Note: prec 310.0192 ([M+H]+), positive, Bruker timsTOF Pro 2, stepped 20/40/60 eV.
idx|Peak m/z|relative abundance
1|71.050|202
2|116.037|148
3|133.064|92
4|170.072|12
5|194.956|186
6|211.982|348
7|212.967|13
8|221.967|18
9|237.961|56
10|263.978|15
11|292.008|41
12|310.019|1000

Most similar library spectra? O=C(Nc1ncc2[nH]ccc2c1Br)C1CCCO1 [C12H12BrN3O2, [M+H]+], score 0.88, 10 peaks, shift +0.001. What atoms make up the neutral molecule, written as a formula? C12H12BrN3O2. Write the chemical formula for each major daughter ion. 292.008 C12H11BrN3O+; 237.961 C8H5BrN3O+; 211.982 C7H7BrN3+; 194.956 C7H4BrN2+; 116.037 C7H4N2+; 71.050 C4H7O+. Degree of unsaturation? 8. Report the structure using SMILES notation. C(=O)(Nc1cc(Br)c2cc[nH]c2n1)C1CCCO1.
